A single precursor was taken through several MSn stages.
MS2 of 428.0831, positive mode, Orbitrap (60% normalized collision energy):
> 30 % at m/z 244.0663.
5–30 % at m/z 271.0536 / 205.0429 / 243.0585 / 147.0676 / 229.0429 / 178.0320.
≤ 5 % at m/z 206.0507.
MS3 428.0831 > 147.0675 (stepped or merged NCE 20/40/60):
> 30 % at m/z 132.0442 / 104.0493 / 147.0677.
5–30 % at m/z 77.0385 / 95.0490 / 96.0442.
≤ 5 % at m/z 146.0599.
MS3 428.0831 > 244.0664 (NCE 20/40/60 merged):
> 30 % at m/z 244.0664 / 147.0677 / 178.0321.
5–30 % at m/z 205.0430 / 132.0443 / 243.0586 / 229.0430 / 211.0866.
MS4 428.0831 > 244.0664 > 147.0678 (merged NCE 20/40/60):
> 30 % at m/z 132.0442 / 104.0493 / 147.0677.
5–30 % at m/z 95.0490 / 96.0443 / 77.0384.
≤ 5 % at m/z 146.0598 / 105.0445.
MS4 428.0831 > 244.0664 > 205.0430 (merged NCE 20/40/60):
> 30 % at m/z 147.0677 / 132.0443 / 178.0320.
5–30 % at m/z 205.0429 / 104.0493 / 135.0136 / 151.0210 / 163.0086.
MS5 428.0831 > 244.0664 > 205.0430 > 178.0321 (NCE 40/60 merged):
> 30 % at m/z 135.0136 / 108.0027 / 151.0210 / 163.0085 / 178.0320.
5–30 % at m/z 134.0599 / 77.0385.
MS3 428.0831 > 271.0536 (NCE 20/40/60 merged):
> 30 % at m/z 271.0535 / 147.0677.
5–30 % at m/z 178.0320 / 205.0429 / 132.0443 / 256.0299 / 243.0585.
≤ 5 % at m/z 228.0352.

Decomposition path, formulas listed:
C21H19ClN3O3S+ -(C7H8ClNO)-> C14H11N2O2S+
- How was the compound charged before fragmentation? [M+H]+
- Molecular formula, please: C21H18ClN3O3S
- SMILES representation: c1(-c2ccc(OC)cc2)cn2c(CC(=O)Nc3ccc(OC)c(Cl)c3)csc2n1
